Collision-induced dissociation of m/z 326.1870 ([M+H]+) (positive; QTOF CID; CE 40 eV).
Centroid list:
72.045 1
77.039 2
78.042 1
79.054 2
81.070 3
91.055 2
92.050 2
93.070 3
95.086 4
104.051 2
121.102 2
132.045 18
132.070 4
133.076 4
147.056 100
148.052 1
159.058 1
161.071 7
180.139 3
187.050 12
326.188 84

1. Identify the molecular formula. C19H23N3O2
2. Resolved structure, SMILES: c1cccc2c1c(=O)cnn2CC(=O)NCCC1CC2CCC1C2
3. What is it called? N-(2-{bicyclo[2.2.1]heptan-2-yl}ethyl)-2-(4-oxo-1,4-dihydrocinnolin-1-yl)acetamide
